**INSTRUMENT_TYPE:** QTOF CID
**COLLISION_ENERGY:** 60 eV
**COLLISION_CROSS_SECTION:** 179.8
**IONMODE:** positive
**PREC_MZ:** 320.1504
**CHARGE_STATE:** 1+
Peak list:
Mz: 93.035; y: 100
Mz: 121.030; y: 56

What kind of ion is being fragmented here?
[M+H]+
Candidate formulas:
C12H24F3NO3S (+0.7 ppm), C17H21NO5 (+3.6 ppm), C12H19F2N5O3 (-7.7 ppm); 34 CHNOPSFCl formulas within 10 ppm
Write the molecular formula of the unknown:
C17H21NO5
Assign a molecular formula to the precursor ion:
C17H22NO5+
Structure, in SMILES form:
O=C(O)C1COCCN1C(=O)c1cccc(OC2CCCC2)c1
